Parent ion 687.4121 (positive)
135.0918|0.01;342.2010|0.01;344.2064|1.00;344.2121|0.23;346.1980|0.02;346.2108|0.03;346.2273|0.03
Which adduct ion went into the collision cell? [2M+H]+
Formula: C18H25N5O2
Major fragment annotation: 344.2064 C18H26N5O2+
Connectivity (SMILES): CCn1cnc2c1CCN(C(=O)c1nn(C)c3c1CC(C)OC3C)C2
Which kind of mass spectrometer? Bruker timsTOF Pro 2
Collision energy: 20 eV
CCS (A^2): 261.0
